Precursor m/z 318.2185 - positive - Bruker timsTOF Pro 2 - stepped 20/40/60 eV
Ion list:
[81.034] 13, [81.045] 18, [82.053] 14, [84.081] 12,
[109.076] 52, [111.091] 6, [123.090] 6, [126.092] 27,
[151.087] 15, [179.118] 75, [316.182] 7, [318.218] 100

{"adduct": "[M+H]+", "precursor_ion": "C18H28N3O2+", "fragments": "179.118 C10H15N2O+; 126.092 C7H12NO+; 109.076 C6H9N2+", "formula": "C18H27N3O2", "groups": "secondary amine; furan; imidazole", "name": "(2S,3S)-2-(1-ethyl-1H-imidazol-2-yl)-N-[4-(furan-2-yl)butan-2-yl]oxan-3-amine", "smiles": "CCn1ccnc1C1OCCCC1NC(C)CCc1ccco1"}
